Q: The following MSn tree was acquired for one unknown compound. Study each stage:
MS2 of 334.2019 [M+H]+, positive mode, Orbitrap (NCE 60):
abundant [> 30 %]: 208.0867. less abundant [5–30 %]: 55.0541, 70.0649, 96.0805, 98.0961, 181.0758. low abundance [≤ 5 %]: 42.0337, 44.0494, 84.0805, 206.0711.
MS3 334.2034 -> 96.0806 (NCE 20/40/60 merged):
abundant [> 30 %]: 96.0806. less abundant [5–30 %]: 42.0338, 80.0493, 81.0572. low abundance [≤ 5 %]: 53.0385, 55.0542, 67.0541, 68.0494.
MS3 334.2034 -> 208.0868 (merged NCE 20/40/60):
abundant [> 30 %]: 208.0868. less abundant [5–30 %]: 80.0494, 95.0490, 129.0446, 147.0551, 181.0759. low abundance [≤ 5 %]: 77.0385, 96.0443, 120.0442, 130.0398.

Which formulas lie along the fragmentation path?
C20H24N5+ -(C14H14N4)-> C6H10N+
C20H24N5+ -(C7H14N2)-> C13H10N3+
1. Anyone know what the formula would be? C20H23N5
2. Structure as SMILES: CN1CCC(CN(C)c2nc(-c3cccnc3)nc3ccccc23)C1
